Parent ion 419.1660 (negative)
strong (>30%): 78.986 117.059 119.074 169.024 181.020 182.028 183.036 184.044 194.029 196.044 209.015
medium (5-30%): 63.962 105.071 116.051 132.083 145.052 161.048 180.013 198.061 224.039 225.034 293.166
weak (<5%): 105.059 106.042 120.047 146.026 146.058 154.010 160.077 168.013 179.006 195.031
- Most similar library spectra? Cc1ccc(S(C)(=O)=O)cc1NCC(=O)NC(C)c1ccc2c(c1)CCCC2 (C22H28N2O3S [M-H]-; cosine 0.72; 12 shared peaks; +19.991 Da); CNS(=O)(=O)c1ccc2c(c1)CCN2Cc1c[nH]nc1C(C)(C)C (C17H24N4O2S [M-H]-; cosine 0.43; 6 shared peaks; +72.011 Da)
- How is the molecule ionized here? [M+HCOO]-
- Calculate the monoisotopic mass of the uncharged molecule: 374.1664
- Deduce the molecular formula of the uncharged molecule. C20H26N2O3S
- Key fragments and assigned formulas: 196.044 C9H10NO2S-, 194.029 C9H8NO2S-, 184.044 C8H10NO2S-, 183.036 C8H9NO2S-, 181.020 C8H7NO2S-, 119.074 C8H9N-, 117.059 C8H7N-, 78.986 CH3O2S-
- Suggested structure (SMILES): CCc1ccc(C(C)NC(=O)CNc2cc(S(C)(=O)=O)ccc2C)cc1
- Instrument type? Bruker timsTOF Pro 2
- Which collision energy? 60 eV
- Collision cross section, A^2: 192.3
